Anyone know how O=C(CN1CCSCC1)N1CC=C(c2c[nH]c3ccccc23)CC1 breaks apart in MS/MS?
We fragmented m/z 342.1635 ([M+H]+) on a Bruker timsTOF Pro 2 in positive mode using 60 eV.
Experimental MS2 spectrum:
182.0966 | 14.4%; 181.0873 | 9.2%; 180.0802 | 13.0%; 167.0736 | 61.6%; 116.0533 | 100.0%; 88.0216 | 69.3%
Collision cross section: 192.4
